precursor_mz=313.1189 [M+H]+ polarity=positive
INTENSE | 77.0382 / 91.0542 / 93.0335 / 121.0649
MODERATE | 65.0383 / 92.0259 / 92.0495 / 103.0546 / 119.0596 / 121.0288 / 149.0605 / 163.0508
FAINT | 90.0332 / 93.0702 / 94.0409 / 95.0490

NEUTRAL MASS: 312.1110
CANDIDATE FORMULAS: C17H16N2O4 (+2.0 ppm), C16H19F2O2P (+8.2 ppm), C14H20N2O4S (-8.8 ppm), C6H17F4N6O2P (+9.5 ppm); 53 CHNOPSFCl formulas within 10 ppm
FORMULA: C17H16N2O4
DIAGNOSTIC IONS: 77.0382 = phenyl
SMILES: CCOc1cccc(C(=O)Nc2ccc3c(c2)oc(=O)n3C)c1
NAME: 3-ethoxy-N-(3-methyl-2-oxo-2,3-dihydro-1,3-benzoxazol-6-yl)benzamide
INSTRUMENT: Bruker timsTOF Pro 2
COLLISION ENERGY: 60 eV
CCS: 179.9
